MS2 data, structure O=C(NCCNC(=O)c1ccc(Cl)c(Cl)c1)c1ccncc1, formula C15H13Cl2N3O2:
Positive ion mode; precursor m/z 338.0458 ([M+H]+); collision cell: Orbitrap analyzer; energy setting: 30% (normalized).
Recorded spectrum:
s (over 30%): [172.955]
m (5 to 30%): [149.071; 215.998; 148.087; 338.045; 215.014]
w (up to 5%): [106.029; 123.055; 44.049]
